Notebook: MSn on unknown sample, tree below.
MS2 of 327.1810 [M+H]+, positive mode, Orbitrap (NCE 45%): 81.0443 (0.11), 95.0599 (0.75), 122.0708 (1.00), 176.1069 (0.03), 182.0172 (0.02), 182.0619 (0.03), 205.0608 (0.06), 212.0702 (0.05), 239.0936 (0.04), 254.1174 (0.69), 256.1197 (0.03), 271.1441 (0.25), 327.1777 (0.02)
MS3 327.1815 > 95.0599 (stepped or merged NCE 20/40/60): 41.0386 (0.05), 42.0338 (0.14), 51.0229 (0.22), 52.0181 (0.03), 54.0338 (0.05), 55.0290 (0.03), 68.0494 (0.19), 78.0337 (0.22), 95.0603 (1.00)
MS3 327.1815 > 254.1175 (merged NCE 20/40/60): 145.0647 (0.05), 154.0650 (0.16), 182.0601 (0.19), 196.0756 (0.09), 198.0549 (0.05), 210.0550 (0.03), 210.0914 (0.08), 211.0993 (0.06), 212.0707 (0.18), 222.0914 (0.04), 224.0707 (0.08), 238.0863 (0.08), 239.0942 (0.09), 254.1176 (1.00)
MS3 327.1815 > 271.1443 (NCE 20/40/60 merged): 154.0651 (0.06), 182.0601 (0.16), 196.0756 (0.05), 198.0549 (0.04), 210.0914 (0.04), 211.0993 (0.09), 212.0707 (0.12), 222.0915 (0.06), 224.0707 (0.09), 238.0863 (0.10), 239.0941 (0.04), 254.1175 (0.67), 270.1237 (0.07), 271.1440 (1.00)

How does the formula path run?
C18H23N4O2+ -(C13H16N2O2)-> C5H7N2+
C18H23N4O2+ -(C2H4N2)-> C16H19N2O2+
What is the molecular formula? C18H22N4O2. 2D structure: CNc1nc(C)cc(C(=O)N2CCCCc3c(OC)cccc32)n1.
